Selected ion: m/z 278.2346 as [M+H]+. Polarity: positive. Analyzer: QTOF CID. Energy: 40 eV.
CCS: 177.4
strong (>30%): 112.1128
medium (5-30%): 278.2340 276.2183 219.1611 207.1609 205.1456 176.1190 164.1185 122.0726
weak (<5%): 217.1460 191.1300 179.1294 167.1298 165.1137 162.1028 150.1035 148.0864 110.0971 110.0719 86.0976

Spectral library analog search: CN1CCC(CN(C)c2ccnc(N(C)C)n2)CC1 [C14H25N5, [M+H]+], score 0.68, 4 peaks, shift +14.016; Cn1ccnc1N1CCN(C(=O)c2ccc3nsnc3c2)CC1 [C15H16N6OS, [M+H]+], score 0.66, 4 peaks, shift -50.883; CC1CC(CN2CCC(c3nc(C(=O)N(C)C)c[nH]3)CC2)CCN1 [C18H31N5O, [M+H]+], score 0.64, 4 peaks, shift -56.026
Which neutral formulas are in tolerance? C12H28FN5O (-1.7 ppm), C15H27N5 (+2.4 ppm), C14H32ClN3 (-4.2 ppm), C14H31NO4 (+7.3 ppm); 5 CHNOPSFCl formulas within 10 ppm
Neutral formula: C15H27N5
Proposed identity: 1-[3-(1-propylpiperidin-3-yl)-1H-pyrazol-5-yl]piperazine
Structure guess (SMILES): CCCN1CCCC(c2cc(N3CCNCC3)[nH]n2)C1
